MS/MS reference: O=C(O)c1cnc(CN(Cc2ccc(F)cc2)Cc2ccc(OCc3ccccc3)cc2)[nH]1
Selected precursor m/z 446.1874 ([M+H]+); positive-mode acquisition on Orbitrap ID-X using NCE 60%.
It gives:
big peaks (above 30% of base peak) at m/z 91.054 [C7H7+].
mid-size peaks (5-30%) at m/z 160.087.
small peaks (below 5%) at m/z 178.098, 148.051 [C7H6N3O+], 134.084.
